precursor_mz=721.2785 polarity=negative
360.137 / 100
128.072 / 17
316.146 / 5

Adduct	[2M-H]-
Formula	C18H20FN3O4
Smiles	Cc1ccc(-c2noc(CCC(=O)N3CCCC(C(=O)O)C3)n2)cc1F
Name	1-{3-[3-(3-fluoro-4-methylphenyl)-1,2,4-oxadiazol-5-yl]propanoyl}piperidine-3-carboxylic acid
Instrument	Bruker timsTOF Pro 2
Collision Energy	stepped 20/40/60 eV
Ccs	255.0
